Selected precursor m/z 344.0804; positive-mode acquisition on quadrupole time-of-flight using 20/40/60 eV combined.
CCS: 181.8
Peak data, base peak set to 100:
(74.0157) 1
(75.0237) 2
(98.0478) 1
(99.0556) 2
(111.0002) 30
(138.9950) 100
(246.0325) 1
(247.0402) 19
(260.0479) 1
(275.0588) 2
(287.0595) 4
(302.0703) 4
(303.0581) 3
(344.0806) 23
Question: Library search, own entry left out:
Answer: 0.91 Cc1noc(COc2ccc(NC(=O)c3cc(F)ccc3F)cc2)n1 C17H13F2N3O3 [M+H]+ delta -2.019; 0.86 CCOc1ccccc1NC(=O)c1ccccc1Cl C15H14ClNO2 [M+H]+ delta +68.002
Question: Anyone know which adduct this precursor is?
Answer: [M+H]+
Question: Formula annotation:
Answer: C17H14ClN3O3
Question: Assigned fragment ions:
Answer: 302.0703 C15H13ClN3O2+, 138.9950 C7H4ClO+, 111.0002 C6H4Cl+
Question: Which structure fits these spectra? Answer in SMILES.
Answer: Cc1noc(COc2ccc(NC(=O)c3ccccc3Cl)cc2)n1
